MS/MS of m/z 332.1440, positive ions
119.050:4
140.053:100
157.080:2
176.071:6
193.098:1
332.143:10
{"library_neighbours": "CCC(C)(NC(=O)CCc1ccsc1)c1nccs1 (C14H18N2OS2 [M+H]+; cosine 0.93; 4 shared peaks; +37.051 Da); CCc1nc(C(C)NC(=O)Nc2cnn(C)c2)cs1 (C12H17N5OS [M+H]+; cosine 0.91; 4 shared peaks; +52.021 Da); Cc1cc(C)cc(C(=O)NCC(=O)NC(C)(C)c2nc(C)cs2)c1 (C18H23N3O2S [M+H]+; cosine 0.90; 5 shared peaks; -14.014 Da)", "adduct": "[M+H]+", "formula": "C17H21N3O2S", "fragments": "176.071 C10H10NO2+, 140.053 C7H10NS+, 119.050 C8H7O+", "groups": "amide, benzene ring, thiazole", "smiles": "Cc1cnc(C(C)(C)NC(=O)CNC(=O)c2ccccc2C)s1", "instrument": "Bruker timsTOF Pro 2", "collision_energy": "20 eV", "ccs": "176.5"}
